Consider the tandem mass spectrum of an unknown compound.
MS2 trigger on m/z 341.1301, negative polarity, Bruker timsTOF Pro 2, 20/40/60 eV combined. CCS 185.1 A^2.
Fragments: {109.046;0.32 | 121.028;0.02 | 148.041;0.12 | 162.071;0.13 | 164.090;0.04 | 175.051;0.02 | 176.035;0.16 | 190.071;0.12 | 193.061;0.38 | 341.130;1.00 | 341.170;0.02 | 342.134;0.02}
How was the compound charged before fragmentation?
[M-H]-
Theoretical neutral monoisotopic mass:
342.1380
Assigned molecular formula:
C19H19FN2O3
Anyone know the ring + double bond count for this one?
11
Which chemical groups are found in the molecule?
urea; benzene ring; aryl fluoride
Annotated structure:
N(Cc1ccc2c(c1)OCO2)C(=O)NC1CCCc2cc(F)ccc21
